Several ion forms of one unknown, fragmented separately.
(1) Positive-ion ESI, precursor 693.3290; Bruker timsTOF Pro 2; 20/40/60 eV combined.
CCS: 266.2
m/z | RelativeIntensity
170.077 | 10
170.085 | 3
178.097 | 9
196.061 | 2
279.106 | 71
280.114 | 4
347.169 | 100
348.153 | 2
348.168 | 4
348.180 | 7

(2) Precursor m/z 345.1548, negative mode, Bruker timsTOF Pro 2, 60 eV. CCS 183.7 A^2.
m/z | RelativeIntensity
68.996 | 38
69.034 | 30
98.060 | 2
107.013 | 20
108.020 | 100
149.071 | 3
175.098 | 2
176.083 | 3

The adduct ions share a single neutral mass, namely 346.1609 from 693.3290 as [2M+H]+, 346.1621 from 345.1548 as [M-H]-.
1. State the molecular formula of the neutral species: C15H21F3N4O2
2. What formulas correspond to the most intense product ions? from the [M-H]- precursor, 149.071 C8H9N2O-, 108.020 C4H2N3O-, 107.013 C4H2F3-, 69.034 C4H5O-, 68.996 CF3-
3. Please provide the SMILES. CC(C1CC1)n1cc(NC(=O)N2CCC(O)(C(F)(F)F)CC2)cn1
4. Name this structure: N-[1-(1-cyclopropylethyl)-1H-pyrazol-4-yl]-4-hydroxy-4-(trifluoromethyl)piperidine-1-carboxamide
